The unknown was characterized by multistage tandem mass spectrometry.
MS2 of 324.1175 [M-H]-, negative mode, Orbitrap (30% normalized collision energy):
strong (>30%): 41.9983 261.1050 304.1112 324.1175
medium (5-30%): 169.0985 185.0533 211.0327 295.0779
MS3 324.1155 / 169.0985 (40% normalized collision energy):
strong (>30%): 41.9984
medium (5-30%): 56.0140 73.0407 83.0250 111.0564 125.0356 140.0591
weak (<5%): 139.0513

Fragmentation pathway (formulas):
C15H16F2N3O3-, minus C7H3F2NO gives C8H13N2O2-
formula	C15H17F2N3O3
smiles	c1cc(NC(=O)CN2C(=O)NC(CC)(CC)C2=O)c(F)cc1F
name	2-(4,4-diethyl-2,5-dioxoimidazolidin-1-yl)-N-(2,4-difluorophenyl)acetamide
